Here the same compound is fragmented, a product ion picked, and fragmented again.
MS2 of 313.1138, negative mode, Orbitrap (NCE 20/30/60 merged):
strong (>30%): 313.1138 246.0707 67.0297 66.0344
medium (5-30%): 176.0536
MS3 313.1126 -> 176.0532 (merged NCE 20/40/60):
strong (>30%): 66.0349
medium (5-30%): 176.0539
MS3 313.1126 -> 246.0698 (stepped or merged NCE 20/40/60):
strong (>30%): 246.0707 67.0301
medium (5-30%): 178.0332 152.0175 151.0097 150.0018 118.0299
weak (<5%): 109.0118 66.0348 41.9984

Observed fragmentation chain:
C16H17N4OS- -(C6H7N3O)-> C10H10NS-
C16H17N4OS- -(C4H5N)-> C12H12N3OS-
{"adduct": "[M-H]-", "formula": "C16H18N4OS", "smiles": "O=C(CC(c1ccsc1)n1cccc1)NCCn1cccn1"}
